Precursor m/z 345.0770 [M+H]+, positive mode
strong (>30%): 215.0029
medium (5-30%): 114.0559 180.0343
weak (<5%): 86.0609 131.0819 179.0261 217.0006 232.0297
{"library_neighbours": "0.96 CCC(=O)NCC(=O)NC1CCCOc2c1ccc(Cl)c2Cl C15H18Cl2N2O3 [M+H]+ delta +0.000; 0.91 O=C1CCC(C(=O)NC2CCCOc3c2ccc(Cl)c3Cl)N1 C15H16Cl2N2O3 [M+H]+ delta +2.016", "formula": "C15H18Cl2N2O3", "smiles": "CC(=O)NC(C)C(=O)NC1CCCOc2c1ccc(Cl)c2Cl", "instrument": "Bruker timsTOF Pro 2", "collision_energy": "20 eV", "ccs": "179.6"}
